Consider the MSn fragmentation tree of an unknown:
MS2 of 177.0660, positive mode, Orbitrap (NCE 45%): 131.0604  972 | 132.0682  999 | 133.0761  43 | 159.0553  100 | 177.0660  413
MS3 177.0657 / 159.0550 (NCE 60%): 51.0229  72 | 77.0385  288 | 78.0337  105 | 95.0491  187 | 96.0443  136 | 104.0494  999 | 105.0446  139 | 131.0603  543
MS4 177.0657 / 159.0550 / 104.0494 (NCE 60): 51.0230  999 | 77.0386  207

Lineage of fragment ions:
C9H9N2O2+, minus H2O gives C9H7N2O+, minus C2HNO gives C7H6N+
What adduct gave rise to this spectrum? [M+H]+
Write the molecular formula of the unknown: C9H8N2O2
Annotation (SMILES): O=C(O)Cc1c[nH]c2cnccc12
